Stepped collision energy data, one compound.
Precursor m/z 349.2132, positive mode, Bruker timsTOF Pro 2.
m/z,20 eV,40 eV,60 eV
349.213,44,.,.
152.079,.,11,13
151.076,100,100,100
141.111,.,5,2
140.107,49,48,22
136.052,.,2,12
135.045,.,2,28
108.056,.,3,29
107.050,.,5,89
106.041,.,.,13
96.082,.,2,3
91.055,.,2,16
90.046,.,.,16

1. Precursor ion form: [M+H]+
2. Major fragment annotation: 151.076 C9H11O2+; 140.107 C8H14NO+; 135.045 C8H7O2+; 107.050 C7H7O+; 106.041 C7H6O+; 91.055 C7H7+; 90.046 C7H6+
3. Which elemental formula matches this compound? C19H28N2O4
4. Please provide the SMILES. COc1ccc(CN(C)C(=O)C(C)N2CC(O)(C3CC3)C2)cc1OC
